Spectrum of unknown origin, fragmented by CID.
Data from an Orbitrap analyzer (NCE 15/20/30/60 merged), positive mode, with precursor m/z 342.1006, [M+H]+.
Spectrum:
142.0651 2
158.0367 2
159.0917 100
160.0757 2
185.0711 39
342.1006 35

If [M+H]+ is correct, the neutral compound is 342.1006 - 1.0073 = 341.0933 Da.
Taking C18H16ClN3O2 from the 39 candidates at 5 ppm (+0.6 ppm error, RDBE 12).
Explaining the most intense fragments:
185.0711 C11H9N2O+, loss of C7H8ClNO
159.0917 C10H11N2+, loss of C8H6ClNO2
Compound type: Organoheterocyclic compounds / Quinolines and derivatives
So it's COc1ccc(Cl)cc1NC(=O)Nc1cc(C)nc2ccccc12, which fits C18H16ClN3O2.
